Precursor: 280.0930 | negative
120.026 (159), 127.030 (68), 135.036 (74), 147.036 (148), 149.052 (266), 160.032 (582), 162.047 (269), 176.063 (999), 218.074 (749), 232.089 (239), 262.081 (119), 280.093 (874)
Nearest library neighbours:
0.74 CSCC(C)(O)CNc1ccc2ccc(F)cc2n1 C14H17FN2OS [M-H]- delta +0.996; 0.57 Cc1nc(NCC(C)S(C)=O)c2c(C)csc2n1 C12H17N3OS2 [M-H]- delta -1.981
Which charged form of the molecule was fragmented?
[M-H]-
Monoisotopic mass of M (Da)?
281.0998
Composition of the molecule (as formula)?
C13H16FN3OS
Q: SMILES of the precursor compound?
OC(C)(CNc1ncnc2ccc(F)cc12)CSC
MS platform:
Bruker timsTOF Pro 2
Which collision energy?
stepped 20/40/60 eV
CCS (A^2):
161.4
